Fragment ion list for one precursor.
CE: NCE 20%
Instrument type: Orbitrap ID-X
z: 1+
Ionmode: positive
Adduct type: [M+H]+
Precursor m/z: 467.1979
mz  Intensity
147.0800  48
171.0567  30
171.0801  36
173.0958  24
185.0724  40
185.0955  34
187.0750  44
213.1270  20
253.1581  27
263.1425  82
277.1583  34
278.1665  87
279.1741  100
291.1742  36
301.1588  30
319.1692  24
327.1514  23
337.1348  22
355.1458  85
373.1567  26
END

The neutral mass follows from [M+H]+ as 467.1979 - 1.0073 = 466.1906 Da.
122 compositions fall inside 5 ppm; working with C25H32ClFO5 (-3.4 ppm; RDBE 9).
Formulas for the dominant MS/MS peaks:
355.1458 C22H24ClO2+, loss of C3H9FO3
187.0750 C12H11O2+, loss of C13H22ClFO3
185.0724 C10H14ClO+, loss of C15H19FO4
171.0801 C12H11O+, loss of C13H22ClFO4
147.0800 C10H11O+, loss of C15H22ClFO4
Identification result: Clobetasol propionate (C25H32ClFO5) with SMILES CCC(=O)OC1(C(=O)CCl)C(C)CC2C3CCC4=CC(=O)C=CC4(C)C3(F)C(O)CC21C.
